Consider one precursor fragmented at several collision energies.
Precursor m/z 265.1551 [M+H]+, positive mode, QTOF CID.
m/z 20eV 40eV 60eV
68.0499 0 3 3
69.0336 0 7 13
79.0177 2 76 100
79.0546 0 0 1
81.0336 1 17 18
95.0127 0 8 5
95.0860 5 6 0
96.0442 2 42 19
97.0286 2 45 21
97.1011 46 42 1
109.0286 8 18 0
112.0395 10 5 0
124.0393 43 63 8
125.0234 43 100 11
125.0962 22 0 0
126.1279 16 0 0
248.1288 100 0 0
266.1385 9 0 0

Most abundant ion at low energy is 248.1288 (C14H18NO3+); at high energy it is 79.0177 (C5H3O+).
Formula	C14H20N2O3
Smiles	NC(=O)c1ccc(CNC(=O)C2CCCCCC2)o1
